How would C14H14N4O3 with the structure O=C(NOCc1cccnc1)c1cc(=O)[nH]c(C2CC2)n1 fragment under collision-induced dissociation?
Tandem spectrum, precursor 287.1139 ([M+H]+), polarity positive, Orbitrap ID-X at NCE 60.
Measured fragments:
>30%: 93.057 [C6H7N+]
5-30%: 65.038 / 92.049 [C6H6N+]
<5%: 66.046 / 67.041 / 68.049 / 108.044 [C6H6NO+] / 110.060 [C6H8NO+]
